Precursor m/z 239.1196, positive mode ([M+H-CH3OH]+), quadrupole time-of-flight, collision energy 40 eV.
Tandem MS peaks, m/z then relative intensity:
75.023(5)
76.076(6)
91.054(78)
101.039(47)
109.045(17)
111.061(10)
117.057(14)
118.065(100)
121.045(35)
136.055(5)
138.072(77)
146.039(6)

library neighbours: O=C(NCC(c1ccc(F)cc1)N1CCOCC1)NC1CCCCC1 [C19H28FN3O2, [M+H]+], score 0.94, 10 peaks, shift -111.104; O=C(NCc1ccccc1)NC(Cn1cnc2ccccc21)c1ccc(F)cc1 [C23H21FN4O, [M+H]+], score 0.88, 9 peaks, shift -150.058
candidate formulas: C13H19FN2O3 (+2.1 ppm), C10H20F2N2O4 (-2.1 ppm), C10H24Cl2N4 (+2.7 ppm), C8H23ClN6S (-3.0 ppm), C9H18N8S (+3.8 ppm); 20 CHNOPSFCl formulas within 10 ppm
formula: C13H19FN2O3
fragments: 138.072 C8H9FN+; 121.045 C8H6F+; 118.065 C8H8N+; 101.039 C8H5+; 91.054 C7H7+
smiles: COC(CNC(=O)NC(C)CO)c1ccc(F)cc1
